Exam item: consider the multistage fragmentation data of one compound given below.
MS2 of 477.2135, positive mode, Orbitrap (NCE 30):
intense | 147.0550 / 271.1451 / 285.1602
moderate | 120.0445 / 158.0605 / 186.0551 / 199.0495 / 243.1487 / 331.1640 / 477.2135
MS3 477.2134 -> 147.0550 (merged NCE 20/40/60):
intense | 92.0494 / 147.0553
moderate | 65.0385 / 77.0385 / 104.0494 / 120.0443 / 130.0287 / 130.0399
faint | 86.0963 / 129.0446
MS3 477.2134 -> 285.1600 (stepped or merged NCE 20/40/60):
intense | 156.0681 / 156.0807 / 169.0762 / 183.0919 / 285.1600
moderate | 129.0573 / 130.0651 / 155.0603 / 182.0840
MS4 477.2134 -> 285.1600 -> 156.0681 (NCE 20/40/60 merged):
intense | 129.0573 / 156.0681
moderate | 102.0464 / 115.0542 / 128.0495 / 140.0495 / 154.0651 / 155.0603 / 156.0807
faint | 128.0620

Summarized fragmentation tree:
C26H29N4O5+ -(C18H22N2O4)-> C8H7N2O+
C26H29N4O5+ -(C9H8N2O3)-> C17H21N2O2+ -(C7H13O2)-> C10H8N2+
1. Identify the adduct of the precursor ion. [M+H]+
2. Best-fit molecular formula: C26H28N4O5
3. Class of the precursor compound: Amino acids, peptides, and analogues
4. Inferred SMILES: COC(=O)C(CC1(O)c2ccccc2N2C(=O)C(CC(C)C)NC21)n1cnc2ccccc2c1=O
